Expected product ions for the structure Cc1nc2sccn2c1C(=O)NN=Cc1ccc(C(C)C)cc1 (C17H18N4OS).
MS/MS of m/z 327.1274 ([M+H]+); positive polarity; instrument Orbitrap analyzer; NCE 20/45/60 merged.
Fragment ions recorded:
95.060;9
137.017;14 C6H5N2S+
138.024;17 C6H6N2S+
139.032;99 C6H7N2S+
180.023;8 C7H6N3OS+
181.030;8 C7H7N3OS+
182.038;11 C7H8N3OS+
327.127;100 C17H19N4OS+
